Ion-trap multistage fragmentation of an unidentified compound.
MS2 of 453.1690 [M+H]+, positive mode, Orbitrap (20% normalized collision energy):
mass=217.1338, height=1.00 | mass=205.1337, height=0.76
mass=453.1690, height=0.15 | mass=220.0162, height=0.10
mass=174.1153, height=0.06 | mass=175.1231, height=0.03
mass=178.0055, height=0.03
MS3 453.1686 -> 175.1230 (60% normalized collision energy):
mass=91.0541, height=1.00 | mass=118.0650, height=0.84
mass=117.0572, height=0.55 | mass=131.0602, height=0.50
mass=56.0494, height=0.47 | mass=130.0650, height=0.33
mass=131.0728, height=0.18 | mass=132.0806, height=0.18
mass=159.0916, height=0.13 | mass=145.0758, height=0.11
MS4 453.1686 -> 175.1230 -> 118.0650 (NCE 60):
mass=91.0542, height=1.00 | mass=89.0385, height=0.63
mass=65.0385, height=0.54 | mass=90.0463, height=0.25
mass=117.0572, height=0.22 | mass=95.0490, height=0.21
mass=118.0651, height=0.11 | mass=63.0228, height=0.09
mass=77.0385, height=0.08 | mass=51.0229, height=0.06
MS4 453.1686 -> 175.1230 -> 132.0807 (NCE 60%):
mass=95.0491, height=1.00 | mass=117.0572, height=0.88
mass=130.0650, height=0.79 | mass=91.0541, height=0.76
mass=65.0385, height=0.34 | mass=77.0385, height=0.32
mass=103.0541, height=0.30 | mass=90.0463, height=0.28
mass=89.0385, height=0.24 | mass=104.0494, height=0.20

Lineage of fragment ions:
C24H26ClN4O3+ -(C13H11ClN2O3)-> C11H15N2+ -(C3H7N)-> C8H8N+
C24H26ClN4O3+ -(C13H11ClN2O3)-> C11H15N2+ -(C2H5N)-> C9H10N+
FORMULA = C24H25ClN4O3
SMILES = CC(=O)N1CCN(c2ccccc2CNC(=O)c2c(-c3ccccc3Cl)noc2C)CC1
